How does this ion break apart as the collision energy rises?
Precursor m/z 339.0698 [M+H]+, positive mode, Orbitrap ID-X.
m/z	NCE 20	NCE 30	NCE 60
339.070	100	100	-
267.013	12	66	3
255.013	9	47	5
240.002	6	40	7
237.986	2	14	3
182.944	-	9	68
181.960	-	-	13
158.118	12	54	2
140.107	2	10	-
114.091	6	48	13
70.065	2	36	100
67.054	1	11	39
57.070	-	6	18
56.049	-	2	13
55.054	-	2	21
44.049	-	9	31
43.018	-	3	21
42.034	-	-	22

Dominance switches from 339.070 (C15H20BrN2O2+) to 70.065 (C4H8N+) across the collision energy range.
- Empirical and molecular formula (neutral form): C15H19BrN2O2
- Structure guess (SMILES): O=C(NC1CN(C2CCOCC2)C1)c1cccc(Br)c1
